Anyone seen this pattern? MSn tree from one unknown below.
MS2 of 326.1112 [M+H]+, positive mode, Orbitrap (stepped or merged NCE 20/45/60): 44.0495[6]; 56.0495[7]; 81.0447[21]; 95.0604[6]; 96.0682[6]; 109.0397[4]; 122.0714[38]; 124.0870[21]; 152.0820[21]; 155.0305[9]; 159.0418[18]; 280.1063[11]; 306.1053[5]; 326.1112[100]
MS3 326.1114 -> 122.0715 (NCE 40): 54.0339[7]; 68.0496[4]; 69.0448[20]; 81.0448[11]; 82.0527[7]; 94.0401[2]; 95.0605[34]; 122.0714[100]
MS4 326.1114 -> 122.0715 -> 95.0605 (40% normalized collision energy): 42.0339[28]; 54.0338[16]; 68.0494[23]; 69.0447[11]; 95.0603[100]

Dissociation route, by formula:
C15H15F3N3O2+ -(C9H7F3O2)-> C6H8N3+ -(CHN)-> C5H7N2+
Q: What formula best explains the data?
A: C15H14F3N3O2
Q: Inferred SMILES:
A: O=C(C(O)c1cccc(C(F)(F)F)c1)N1CCn2ccnc2C1
